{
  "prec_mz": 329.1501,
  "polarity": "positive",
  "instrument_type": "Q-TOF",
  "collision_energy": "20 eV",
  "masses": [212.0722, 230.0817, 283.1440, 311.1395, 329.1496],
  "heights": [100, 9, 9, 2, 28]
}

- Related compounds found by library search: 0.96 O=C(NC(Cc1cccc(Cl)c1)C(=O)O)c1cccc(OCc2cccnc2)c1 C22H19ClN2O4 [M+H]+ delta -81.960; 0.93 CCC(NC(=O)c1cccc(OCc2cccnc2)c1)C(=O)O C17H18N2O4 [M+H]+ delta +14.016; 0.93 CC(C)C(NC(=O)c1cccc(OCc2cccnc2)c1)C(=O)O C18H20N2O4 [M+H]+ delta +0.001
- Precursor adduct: [M+H]+
- Formula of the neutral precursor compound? C18H20N2O4
- Please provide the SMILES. CCCC(NC(=O)c1cccc(OCc2cccnc2)c1)C(=O)O
